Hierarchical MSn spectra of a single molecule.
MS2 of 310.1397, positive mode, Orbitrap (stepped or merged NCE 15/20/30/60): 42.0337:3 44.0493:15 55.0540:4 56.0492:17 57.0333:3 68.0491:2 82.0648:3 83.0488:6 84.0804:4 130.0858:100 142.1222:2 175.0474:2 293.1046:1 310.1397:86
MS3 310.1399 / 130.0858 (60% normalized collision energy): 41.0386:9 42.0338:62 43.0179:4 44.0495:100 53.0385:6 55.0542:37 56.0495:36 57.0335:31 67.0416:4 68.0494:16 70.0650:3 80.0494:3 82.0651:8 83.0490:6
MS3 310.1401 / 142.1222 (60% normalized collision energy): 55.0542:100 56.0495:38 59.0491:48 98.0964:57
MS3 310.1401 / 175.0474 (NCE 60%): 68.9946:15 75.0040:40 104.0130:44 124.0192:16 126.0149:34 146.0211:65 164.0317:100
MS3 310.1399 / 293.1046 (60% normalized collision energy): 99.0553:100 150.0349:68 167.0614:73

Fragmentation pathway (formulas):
C14H20N3O5+, minus C8H8N2O3 gives C6H12NO2+
Adduct	[M+H]+
Formula	C14H19N3O5
Smiles	O=C(CCN1CC(O)CC1CO)Nc1ccccc1[N+](=O)[O-]
